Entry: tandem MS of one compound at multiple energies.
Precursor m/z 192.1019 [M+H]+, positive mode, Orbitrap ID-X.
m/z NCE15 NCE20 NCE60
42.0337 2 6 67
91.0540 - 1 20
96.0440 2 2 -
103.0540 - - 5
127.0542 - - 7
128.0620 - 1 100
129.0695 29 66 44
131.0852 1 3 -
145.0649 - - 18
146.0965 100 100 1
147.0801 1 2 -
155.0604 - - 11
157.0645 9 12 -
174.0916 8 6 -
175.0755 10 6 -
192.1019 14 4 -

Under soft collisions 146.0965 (C10H12N+) leads; under hard collisions 128.0620 (C10H8+) leads.
{"fragments": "175.0755 C11H11O2+; 157.0645 C11H9O+; 146.0965 C10H12N+; 145.0649 C10H9O+; 129.0695 C10H9+; 128.0620 C10H8+; 91.0540 C7H7+; 42.0337 C2H4N+", "formula": "C11H13NO2", "smiles": "NC1(C(=O)O)CC(c2ccccc2)C1", "name": "1-amino-3-phenylcyclobutane-1-carboxylic acid"}
